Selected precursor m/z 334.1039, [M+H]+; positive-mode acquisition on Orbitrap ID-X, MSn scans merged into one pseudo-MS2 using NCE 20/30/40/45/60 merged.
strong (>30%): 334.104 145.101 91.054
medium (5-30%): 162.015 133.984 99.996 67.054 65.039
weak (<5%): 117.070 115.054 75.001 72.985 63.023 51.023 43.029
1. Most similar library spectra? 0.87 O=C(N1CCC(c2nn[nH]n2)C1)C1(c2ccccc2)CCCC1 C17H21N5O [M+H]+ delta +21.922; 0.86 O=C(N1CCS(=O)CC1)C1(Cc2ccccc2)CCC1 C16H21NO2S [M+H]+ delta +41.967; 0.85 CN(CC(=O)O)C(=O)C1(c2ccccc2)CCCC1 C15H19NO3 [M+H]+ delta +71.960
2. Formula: C16H19N3OS2
3. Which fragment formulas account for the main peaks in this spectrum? 162.015 C4H8N3S2+; 145.101 C11H13+; 91.054 C7H7+; 67.054 C5H7+; 65.039 C5H5+
4. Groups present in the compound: amide, thioether, benzene ring
5. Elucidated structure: CCSc1nnc(NC(=O)C2(c3ccccc3)CCCC2)s1
